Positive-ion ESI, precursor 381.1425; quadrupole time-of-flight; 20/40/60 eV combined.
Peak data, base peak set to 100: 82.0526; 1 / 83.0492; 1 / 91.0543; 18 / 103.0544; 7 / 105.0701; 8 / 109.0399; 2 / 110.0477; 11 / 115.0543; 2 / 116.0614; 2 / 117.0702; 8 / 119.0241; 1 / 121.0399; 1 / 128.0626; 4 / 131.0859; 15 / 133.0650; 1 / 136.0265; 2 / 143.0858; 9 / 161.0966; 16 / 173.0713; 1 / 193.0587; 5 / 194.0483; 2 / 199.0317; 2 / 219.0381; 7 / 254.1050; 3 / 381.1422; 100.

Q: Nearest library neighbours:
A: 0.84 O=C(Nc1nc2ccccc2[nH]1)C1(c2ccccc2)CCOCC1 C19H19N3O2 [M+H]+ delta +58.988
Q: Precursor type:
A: [M+H]+
Q: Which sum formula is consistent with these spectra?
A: C19H19F3N2O3
Q: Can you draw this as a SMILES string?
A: O=C(Nc1ccc(OCC(F)(F)F)nc1)C1(c2ccccc2)CCOCC1
